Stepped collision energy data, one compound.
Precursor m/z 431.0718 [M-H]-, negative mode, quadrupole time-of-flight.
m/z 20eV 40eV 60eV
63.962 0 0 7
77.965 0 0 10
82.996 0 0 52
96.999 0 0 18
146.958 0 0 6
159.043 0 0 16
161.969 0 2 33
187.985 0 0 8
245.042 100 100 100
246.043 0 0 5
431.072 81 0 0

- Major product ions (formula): 245.042 C9H13N2O2S2-; 161.969 C4H4NO2S2-; 82.996 C4H3S-; 77.965 NO2S-
- Give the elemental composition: C18H19F3N2O3S2
- Enter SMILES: O=C(Cc1cccc(C(F)(F)F)c1)N1CCC(NS(=O)(=O)c2cccs2)CC1
